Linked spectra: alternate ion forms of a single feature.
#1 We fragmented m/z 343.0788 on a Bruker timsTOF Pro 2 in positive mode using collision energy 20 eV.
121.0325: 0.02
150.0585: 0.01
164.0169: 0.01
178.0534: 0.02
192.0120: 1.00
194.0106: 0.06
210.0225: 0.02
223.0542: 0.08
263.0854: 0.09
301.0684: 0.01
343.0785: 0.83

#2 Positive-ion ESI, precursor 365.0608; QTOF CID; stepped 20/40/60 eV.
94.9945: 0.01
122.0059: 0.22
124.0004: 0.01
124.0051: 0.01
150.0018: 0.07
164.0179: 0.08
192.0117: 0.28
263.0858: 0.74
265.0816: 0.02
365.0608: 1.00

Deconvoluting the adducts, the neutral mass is 342.0715 from 343.0788 as [M+H]+, 342.0716 from 365.0608 as [M+Na]+.
1. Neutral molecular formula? C14H18N2O4S2
2. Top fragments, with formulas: from the [M+Na]+ precursor, 263.0858 C13H15N2O2S+, 192.0117 C9H6NO2S+, 122.0059 C6H4NS+
3. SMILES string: Cc1oc(-c2cccs2)nc1C(=O)N(C)C(C)CS(C)(=O)=O
